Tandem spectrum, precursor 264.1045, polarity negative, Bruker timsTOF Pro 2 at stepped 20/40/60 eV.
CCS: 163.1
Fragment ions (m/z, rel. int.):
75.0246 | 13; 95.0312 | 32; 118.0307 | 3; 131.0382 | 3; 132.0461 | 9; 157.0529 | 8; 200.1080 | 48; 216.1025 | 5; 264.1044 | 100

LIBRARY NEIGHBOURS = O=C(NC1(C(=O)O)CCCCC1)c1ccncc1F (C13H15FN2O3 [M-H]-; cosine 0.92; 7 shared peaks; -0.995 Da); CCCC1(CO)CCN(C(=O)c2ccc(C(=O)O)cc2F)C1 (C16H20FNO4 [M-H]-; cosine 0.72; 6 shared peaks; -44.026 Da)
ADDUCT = [M-H]-
CANDIDATE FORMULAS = C14H16FNO3 (+1.3 ppm), C8H17FN5O2P (+5.2 ppm), C9H16F5NO2 (+6.2 ppm), C14H19NO2S (-7.1 ppm), C12H16ClN5 (+8.9 ppm); 17 CHNOPSFCl formulas within 10 ppm
FORMULA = C14H16FNO3
SMILES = O=C(NC1(C(=O)O)CCCCC1)c1ccccc1F
